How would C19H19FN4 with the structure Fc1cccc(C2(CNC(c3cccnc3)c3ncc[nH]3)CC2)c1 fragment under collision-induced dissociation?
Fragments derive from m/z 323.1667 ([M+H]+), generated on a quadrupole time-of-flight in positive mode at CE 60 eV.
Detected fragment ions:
Ion m/z	Height
78.035	0.03
90.035	0.06
101.039	0.05
104.051	0.21
109.046	0.31
117.046	0.39
118.053	0.21
121.046	0.07
129.046	0.03
131.061	0.56
133.046	0.02
134.054	0.04
149.077	0.04
156.057	0.03
157.065	0.39
158.072	1.00
Collision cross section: 177.2
